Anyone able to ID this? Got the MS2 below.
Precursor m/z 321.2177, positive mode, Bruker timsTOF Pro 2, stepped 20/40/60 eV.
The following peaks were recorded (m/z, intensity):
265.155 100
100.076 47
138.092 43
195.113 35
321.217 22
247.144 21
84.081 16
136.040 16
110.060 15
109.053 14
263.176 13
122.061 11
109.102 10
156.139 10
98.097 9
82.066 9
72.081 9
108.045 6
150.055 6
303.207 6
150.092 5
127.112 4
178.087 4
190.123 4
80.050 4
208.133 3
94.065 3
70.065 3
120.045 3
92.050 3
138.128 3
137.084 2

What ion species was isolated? [M+H]+. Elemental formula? C18H28N2O3. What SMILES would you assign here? CCOc1ccccc1NC(=O)CNC1CC(C)(C)OC1(C)C. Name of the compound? N-(2-ethoxyphenyl)-2-[(2,2,5,5-tetramethyloxolan-3-yl)amino]acetamide.
